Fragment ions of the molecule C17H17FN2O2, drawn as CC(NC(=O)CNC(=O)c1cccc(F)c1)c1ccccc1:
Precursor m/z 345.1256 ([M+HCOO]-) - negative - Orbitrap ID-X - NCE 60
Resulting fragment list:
<mz>41.9981 44.9977 75.0235 93.0340 95.0297 98.0117 134.0406 138.0355 139.0194 152.0510 178.0303 203.0820</mz>
<intensity>30.2 51.5 11.9 5.5 100.0 10.4 20.0 5.8 4.9 9.3 7.9 5.1</intensity>
